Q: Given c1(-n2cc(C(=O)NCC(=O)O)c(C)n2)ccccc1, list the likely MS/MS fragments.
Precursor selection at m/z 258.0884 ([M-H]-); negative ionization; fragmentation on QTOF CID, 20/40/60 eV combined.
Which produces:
116.050 | 403; 141.045 | 54 "C9H5N2-"; 157.077 | 1000 "C10H9N2-"; 173.072 | 178 "C10H9N2O-"; 214.099 | 117 "C12H12N3O-"; 240.078 | 29 "C13H10N3O2-"; 258.088 | 321 "C13H12N3O3-"
Collision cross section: 169.5
